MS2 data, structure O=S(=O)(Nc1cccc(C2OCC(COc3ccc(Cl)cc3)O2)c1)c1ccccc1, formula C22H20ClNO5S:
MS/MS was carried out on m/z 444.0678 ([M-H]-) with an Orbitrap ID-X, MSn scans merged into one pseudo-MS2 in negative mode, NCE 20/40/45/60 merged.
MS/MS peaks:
63.9621,6 <O2S->
93.0342,6 <C6H5O->
94.0295,20
118.0294,2 <C7H4NO->
119.0372,20 <C7H5NO->
120.0450,28 <C7H6NO->
122.0241,8
126.9950,49 <C6H4ClO->
141.0009,10 <C6H5O2S->
165.0577,3
166.0654,3
182.0960,2
194.0602,15
196.0759,22
231.0346,7
232.0426,3
260.0372,100
286.0525,2
316.0628,3
444.0658,24 <C22H19ClNO5S->
